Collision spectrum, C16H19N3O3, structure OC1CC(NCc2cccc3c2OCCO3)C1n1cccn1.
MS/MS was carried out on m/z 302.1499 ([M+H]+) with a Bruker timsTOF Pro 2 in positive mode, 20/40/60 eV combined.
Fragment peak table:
mz,intensity,formula
77.0386,13,C6H5+
91.0544,5,C7H7+
93.0701,3,C7H9+
103.0544,5,C8H7+
105.0338,7,C7H5O+
121.0651,3,C8H9O+
149.0605,100,C9H9O2+
302.1507,11,C16H20N3O3+
CCS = 168.5
